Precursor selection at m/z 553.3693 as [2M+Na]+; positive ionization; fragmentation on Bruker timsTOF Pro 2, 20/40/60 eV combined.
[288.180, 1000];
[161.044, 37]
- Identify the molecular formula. C13H23N5O
- Note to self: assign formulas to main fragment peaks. 288.180 C13H23N5NaO+; 161.044 C5H6N4NaO+
- How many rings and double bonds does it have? 5
- Structure, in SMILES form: C1(C)CC(C)CC(NC(=O)NCc2ncnn2C)C1
- Molecule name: 1-(3,5-dimethylcyclohexyl)-3-[(1-methyl-1H-1,2,4-triazol-5-yl)methyl]urea
